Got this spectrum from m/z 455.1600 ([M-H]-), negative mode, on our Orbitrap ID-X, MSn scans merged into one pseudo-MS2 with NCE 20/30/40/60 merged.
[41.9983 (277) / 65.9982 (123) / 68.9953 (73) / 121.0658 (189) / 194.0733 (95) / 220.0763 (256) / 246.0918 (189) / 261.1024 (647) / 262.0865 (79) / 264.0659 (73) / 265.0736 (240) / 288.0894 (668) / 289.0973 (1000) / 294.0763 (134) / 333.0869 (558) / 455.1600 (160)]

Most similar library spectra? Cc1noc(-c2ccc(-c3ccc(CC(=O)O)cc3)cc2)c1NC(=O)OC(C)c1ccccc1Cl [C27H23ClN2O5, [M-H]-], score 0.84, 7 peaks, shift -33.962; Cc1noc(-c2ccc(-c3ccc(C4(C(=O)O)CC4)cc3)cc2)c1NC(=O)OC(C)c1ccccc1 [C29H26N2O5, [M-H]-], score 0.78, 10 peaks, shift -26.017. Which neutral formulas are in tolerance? C20H35ClFO4PS (+1.4 ppm), C16H30Cl2F4N4O2 (-2.0 ppm), C27H24N2O5 (-2.7 ppm), C19H26ClFN6O4 (-3.4 ppm); 131 CHNOPSFCl formulas within 5 ppm. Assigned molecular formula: C27H24N2O5. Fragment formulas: 333.0869 C19H13N2O4-; 289.0973 C18H13N2O2-; 261.1024 C17H13N2O-; 246.0918 C17H12NO-; 194.0733 C14H10O-; 121.0658 C8H9O-; 65.9982 C3NO-; 41.9983 CNO-. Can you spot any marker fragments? 41.9983 = cyanate. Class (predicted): Biphenyls and derivatives. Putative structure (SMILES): Cc1noc(-c2ccc(-c3ccc(CC(=O)O)cc3)cc2)c1NC(=O)OC(C)c1ccccc1.
